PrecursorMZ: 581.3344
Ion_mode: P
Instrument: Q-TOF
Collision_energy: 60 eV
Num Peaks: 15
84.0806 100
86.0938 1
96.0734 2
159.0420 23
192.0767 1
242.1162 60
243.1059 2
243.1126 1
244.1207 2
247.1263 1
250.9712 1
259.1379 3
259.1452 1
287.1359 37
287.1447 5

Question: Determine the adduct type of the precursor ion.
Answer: [2M+H]+
Question: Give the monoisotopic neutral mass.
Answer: 290.1630
Question: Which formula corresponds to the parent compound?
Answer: C16H22N2O3
Question: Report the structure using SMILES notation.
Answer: O=C1OCCN1CCCN1CCCC1c1ccc(O)cc1
